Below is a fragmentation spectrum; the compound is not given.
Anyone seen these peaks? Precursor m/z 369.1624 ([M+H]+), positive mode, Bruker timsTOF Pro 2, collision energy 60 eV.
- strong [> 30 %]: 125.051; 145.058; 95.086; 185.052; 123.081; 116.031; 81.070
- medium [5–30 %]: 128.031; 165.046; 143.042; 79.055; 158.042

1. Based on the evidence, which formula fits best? C18H22F2N2O4
2. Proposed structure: CC(=O)Nc1cc(NC(=O)CC2(CC(=O)O)CCCCC2)c(F)cc1F
